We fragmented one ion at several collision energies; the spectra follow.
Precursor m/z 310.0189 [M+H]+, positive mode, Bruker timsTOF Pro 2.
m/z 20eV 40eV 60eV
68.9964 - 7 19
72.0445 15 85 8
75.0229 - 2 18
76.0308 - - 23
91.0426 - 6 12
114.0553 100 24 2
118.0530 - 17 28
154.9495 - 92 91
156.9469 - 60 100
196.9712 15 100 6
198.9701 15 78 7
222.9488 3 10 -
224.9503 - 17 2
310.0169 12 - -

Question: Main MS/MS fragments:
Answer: 196.9712 C7H6BrN2+; 154.9495 C6H4Br+; 118.0530 C7H6N2+; 76.0308 C6H4+; 75.0229 C6H3+; 72.0445 C3H6NO+
Question: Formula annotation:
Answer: C12H12BrN3O2
Question: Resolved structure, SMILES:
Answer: CCNC(=O)Cc1nc(-c2cccc(Br)c2)no1
